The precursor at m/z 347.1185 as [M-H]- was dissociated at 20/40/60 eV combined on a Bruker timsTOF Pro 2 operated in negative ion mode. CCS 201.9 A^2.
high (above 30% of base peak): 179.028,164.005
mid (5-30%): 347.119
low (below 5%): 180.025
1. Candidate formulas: C16H20N4O3S (+0.5 ppm), C9H14F6N8 (+3.5 ppm), C13H19ClF2N6O (-5.5 ppm); 86 CHNOPSFCl formulas within 10 ppm
2. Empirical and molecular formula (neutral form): C16H20N4O3S
3. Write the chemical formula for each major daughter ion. 179.028 C8H7N2OS-, 164.005 C7H4N2OS-
4. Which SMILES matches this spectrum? c1c(OC)ccc2nc(NC(=O)NC3CCN(C(C)=O)CC3)sc12
5. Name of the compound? 1-(1-acetylpiperidin-4-yl)-3-(6-methoxy-1,3-benzothiazol-2-yl)urea
